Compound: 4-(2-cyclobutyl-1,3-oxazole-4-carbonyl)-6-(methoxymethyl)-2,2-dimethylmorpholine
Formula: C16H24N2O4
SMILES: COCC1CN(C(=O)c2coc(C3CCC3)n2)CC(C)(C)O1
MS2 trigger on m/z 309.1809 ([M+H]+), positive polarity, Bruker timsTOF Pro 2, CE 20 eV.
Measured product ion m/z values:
84.082,0.03 C5H10N+
142.123,0.06 C8H16NO+
150.056,0.13 C8H8NO2+
179.082,0.07 C9H11N2O2+
205.098,0.13 C11H13N2O2+
237.124,0.60 C12H17N2O3+
277.156,0.16 C15H21N2O3+
291.171,0.17 C16H23N2O3+
309.182,1.00 C16H25N2O4+
